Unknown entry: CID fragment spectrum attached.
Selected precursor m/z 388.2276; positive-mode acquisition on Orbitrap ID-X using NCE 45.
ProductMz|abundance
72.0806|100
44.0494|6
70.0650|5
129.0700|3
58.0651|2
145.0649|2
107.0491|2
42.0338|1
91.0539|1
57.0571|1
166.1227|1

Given [M+H]+, one obtains M = 388.2276 - 1.0073 = 387.2203 Da.
Formula: C26H29NO2, +1.3 ppm, RDBE 13 (one of 26 candidates at 5 ppm).
Which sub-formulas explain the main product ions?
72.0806 C4H10N+, loss of C22H20O2
70.0650 C4H8N+, loss of C22H22O2
44.0494 C2H6N+, loss of C24H24O2
Product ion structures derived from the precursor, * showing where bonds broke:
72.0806 *CCN(C)C
70.0650 *CCN(C)C
Which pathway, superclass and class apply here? Shikimates and Phenylpropanoids > Flavonoids > Chalcones
Identified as 4-Hydroxytamoxifen (C26H29NO2); SMILES: CCC(=C(c1ccc(O)cc1)c1ccc(OCCN(C)C)cc1)c1ccccc1
